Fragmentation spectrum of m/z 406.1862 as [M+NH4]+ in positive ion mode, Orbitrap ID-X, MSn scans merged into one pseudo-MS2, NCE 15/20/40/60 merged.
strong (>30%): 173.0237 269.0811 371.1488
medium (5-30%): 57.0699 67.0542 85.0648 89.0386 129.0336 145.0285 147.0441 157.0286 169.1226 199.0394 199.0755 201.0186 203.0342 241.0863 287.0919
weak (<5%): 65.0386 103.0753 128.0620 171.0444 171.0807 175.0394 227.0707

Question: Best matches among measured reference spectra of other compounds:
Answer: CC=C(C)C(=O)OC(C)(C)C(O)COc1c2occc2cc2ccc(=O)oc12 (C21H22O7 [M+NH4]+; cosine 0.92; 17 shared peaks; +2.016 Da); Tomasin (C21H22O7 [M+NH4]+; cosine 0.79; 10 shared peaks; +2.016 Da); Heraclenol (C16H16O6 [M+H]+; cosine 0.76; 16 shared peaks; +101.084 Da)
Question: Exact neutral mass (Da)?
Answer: 388.1522
Question: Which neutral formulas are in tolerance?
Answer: C13H26ClFN4O6 (-0.3 ppm), C9H22ClF5N8O (-0.4 ppm), C21H24O7 (+0.4 ppm), C11H26Cl2N8O3 (+4.8 ppm); 60 CHNOPSFCl formulas within 5 ppm
Question: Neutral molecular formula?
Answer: C21H24O7
Question: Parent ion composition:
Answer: C21H28NO7+
Question: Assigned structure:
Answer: CC(C)CC(=O)OC(COc1c2occc2cc2ccc(=O)oc12)C(C)(C)O
Question: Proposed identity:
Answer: Heraclenol 2'-O-isovalerate
